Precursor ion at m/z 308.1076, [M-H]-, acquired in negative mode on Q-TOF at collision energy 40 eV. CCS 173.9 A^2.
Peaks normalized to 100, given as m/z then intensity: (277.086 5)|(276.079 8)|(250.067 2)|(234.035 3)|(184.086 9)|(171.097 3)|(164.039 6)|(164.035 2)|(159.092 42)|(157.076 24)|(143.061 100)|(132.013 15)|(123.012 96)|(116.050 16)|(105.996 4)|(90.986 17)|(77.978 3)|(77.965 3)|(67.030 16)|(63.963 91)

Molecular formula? C14H19N3O3S. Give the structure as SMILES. COCCS(=O)(=O)NC(C)c1cccc(-n2cccn2)c1.
